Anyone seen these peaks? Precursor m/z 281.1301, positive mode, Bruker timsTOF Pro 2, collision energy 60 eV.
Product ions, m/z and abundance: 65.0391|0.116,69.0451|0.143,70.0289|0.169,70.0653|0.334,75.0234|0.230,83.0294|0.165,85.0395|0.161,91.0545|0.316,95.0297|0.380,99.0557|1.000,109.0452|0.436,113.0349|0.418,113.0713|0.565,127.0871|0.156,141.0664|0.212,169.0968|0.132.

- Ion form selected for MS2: [M+H]+
- Elemental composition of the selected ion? C14H18FN2O3+
- Fragment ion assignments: 113.0713 C5H9N2O+; 113.0349 C4H5N2O2+; 109.0452 C7H6F+; 99.0557 C4H7N2O+; 95.0297 C6H4F+; 91.0545 C7H7+; 75.0234 C6H3+; 70.0653 C4H8N+
- what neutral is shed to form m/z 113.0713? C9H9FO2
- Hallmark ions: 109.0452 = fluorobenzyl
- What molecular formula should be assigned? C14H17FN2O3
- Anyone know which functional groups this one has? lactam; benzene ring; piperazine; aryl fluoride
- What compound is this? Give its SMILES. CCN1CCN(CCOc2ccccc2F)C(=O)C1=O
